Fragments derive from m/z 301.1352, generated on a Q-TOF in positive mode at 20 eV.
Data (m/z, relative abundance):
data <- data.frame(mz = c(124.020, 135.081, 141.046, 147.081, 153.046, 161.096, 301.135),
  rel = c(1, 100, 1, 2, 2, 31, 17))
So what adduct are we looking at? [M+H]+
Which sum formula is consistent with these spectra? C17H17FN2O2
Fragmentation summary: 161.096 C11H13O+; 135.081 C9H11O+
Determine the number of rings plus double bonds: 10
What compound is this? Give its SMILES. COc1ccc2c(c1)N(C(=O)c1ncccc1F)CCCC2
